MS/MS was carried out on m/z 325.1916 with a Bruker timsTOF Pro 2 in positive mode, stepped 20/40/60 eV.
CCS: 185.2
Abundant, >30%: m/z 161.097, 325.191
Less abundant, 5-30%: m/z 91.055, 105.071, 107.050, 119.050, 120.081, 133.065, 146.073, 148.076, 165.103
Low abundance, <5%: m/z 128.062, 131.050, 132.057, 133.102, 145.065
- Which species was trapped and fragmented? [M+H]+
- MONOISOTOPIC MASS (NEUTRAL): 324.1838
- Proposed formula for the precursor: C20H25N2O2+
- Write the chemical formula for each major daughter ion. 165.103 C9H13N2O+; 161.097 C11H13O+; 148.076 C9H10NO+; 146.073 C10H10O+; 120.081 C8H10N+; 119.050 C8H7O+; 107.050 C7H7O+; 91.055 C7H7+
- Loss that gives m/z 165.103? C11H12O
- Anyone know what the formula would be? C20H24N2O2
- Annotated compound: N-(2,2-dimethyl-3,4-dihydro-2H-1-benzopyran-4-yl)-4-(pyridin-2-yl)butanamide
- Canonical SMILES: CC1(C)CC(NC(=O)CCCc2ccccn2)c2ccccc2O1
